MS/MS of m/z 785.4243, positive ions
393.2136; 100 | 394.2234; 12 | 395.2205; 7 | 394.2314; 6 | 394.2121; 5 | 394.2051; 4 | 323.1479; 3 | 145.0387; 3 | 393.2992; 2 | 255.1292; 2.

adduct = [2M+H]+
neutral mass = 392.2073
formula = C20H24N8O
fragments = 393.2136 C20H25N8O+
groups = urea, benzene ring, pyrimidine
smiles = CN(C)c1ncc(NC(=O)NC2CCc3nnc(Cc4ccccc4)n3C2)cn1
name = 3-{3-benzyl-5H,6H,7H,8H-[1,2,4]triazolo[4,3-a]pyridin-6-yl}-1-[2-(dimethylamino)pyrimidin-5-yl]urea
instrument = Bruker timsTOF Pro 2
collision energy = 40 eV
ccs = 269.7
